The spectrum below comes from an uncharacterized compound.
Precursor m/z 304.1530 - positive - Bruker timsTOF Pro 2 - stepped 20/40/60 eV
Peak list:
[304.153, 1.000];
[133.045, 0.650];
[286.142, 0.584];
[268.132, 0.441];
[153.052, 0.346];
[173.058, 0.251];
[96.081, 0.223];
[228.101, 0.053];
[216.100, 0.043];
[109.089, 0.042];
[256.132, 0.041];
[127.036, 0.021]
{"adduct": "[M+H]+", "neutral_mass": "303.1446", "precursor_ion": "C15H21F3NO2+", "fragments": "286.142 C15H19F3NO+, 268.132 C15H17F3N+, 256.132 C14H17F3N+, 228.101 C12H13F3N+, 216.100 C11H13F3N+, 173.058 C9H8F3+, 109.089 C7H11N+, 96.081 C6H10N+", "neutral_losses": "H2O (water) to 286.142, H4O2 (two waters) to 268.132, C4H8O2 (C4H8O2) to 216.100", "formula": "C15H20F3NO2", "rdbe": "5", "groups": "alcohol, tertiary amine, benzene ring, piperidine, trifluoromethyl", "smiles": "OCC1(O)CCCN(CCc2cccc(C(F)(F)F)c2)C1"}
